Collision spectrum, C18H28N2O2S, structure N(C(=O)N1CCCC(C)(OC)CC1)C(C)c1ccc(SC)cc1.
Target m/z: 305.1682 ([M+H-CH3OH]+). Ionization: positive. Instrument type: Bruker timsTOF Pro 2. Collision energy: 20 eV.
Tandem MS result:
|peak_mz|height|
|---:|---:|
|112.113|0.09|
|136.035|0.02|
|138.092|0.18|
|151.058|1.00|
|155.119|0.18|
|181.134|0.08|
|305.168|0.06|
CCS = 175.7
